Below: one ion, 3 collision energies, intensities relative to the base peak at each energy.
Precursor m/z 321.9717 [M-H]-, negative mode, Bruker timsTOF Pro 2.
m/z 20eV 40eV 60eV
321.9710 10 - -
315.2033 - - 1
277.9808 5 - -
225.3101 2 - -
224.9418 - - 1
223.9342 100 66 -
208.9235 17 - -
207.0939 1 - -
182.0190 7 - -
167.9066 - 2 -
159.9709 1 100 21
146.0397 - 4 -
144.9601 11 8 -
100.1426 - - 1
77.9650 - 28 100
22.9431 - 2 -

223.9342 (C6H4Cl2NO2S-) dominates at low energy and 77.9650 (NO2S-) at high energy.
1. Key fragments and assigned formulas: 223.9342 C6H4Cl2NO2S-, 208.9235 C6H3Cl2O2S-, 144.9601 C4HO4S-, 77.9650 NO2S-
2. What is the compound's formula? C11H11Cl2NO4S
3. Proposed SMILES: O=C(O)C1CC(NS(=O)(=O)c2ccc(Cl)cc2Cl)C1
4. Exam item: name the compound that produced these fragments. 3-(2,4-dichlorobenzenesulfonamido)cyclobutane-1-carboxylic acid
